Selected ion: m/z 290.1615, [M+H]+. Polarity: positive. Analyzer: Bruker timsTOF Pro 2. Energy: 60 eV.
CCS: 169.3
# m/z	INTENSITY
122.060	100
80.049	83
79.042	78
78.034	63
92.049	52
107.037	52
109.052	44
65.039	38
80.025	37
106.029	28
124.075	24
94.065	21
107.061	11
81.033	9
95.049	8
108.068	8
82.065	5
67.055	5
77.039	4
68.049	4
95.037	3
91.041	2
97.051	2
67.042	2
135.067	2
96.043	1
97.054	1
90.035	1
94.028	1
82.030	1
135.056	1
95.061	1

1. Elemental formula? C14H19N5O2
2. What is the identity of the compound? 3-methoxy-5-{[(3S,4S)-3-methoxy-4-(1H-1,2,3-triazol-4-yl)pyrrolidin-1-yl]methyl}pyridine
3. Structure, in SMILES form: C1(OC)CN(Cc2cncc(OC)c2)CC1c1c[nH]nn1
